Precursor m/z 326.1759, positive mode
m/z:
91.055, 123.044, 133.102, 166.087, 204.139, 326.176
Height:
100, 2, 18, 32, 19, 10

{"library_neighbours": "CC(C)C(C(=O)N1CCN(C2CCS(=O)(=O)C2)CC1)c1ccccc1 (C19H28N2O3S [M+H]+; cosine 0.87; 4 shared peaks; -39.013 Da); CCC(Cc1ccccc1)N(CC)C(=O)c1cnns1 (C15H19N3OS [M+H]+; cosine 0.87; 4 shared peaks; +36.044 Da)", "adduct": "[M+H]+", "candidate_formulas": "C20H23NO3 (+2.6 ppm), C10H21F6N5 (-4.6 ppm), C11H28N5O2PS (-4.6 ppm); 29 CHNOPSFCl formulas within 10 ppm", "formula": "C20H23NO3", "fragments": "204.139 C13H18NO+; 166.087 C9H12NO2+; 133.102 C10H13+; 91.055 C7H7+", "smiles": "CCCC(C(=O)N1CCOc2ccc(O)cc2C1)c1ccccc1", "name": "1-(7-hydroxy-2,3,4,5-tetrahydro-1,4-benzoxazepin-4-yl)-2-phenylpentan-1-one", "instrument": "Bruker timsTOF Pro 2", "collision_energy": "stepped 20/40/60 eV", "ccs": "177.8"}
